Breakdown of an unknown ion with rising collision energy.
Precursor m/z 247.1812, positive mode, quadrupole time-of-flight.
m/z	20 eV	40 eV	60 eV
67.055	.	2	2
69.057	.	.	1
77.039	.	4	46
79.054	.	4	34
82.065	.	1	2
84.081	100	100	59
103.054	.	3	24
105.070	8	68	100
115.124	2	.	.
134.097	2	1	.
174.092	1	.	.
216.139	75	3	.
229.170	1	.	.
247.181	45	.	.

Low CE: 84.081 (C5H10N+) most intense. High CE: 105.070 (C8H9+) most intense.
Question: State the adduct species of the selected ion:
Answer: [M+H]+
Question: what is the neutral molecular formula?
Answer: C15H22N2O
Question: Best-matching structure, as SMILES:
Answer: CNC1CCCN(C(=O)Cc2ccc(C)cc2)C1
